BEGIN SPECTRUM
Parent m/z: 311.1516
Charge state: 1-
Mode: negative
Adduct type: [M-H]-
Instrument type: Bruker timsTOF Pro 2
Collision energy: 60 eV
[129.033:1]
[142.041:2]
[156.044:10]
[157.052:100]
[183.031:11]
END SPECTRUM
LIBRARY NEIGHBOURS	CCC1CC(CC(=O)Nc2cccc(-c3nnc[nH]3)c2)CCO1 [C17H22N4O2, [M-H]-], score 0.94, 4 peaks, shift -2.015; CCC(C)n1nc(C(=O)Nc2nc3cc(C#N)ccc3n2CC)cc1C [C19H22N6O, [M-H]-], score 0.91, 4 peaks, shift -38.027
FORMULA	C17H20N4O2
FRAGMENTS	183.031 C9H3N4O-; 157.052 C8H5N4-
RDBE	10
SMILES	CCn1c(NC(=O)C2CCCOC2C)nc2cc(C#N)ccc21
